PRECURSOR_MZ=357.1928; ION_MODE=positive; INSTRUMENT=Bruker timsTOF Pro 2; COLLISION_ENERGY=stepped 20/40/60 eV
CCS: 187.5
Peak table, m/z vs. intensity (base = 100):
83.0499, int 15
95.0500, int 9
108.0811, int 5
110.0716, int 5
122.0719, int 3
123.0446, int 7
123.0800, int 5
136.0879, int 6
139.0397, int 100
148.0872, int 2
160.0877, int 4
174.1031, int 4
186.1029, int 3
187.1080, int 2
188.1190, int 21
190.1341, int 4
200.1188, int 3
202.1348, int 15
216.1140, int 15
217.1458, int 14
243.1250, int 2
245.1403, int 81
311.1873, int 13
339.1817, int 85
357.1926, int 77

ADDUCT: [M+H]+
NEUTRAL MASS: 356.1848
FRAGMENTS: 339.1817 C19H23N4O2+, 245.1403 C13H17N4O+, 217.1458 C12H17N4+, 216.1140 C12H14N3O+, 202.1348 C12H16N3+, 188.1190 C11H14N3+, 139.0397 C7H7O3+, 83.0499 C5H7O+
FORMULA: C19H24N4O3
SMILES: Cc1cc(CO)oc1C(=O)N1CC(c2nc(C3CC3)n[nH]2)C(C2CC2)C1
